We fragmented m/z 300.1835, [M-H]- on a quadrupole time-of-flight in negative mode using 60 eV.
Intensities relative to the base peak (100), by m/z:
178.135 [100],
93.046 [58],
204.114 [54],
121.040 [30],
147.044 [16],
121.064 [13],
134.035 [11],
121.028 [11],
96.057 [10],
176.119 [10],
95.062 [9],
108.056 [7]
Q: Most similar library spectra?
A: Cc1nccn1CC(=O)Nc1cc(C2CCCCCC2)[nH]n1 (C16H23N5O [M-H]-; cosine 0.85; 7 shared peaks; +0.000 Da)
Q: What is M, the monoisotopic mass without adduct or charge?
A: 301.1903
Q: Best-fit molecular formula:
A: C16H23N5O
Q: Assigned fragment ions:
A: 204.114 C11H14N3O-, 178.135 C10H16N3-, 147.044 C7H5N3O-, 134.035 C6H4N3O-, 121.040 C6H5N2O-, 121.028 C5H3N3O-, 96.057 C4H6N3-, 93.046 C5H5N2-
Q: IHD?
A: 8
Q: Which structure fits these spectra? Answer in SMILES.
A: Cc1cc(CC(=O)Nc2cc(C3CCCCCC3)[nH]n2)n[nH]1
Q: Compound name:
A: N-(5-cycloheptyl-1H-pyrazol-3-yl)-2-(5-methyl-1H-pyrazol-3-yl)acetamide
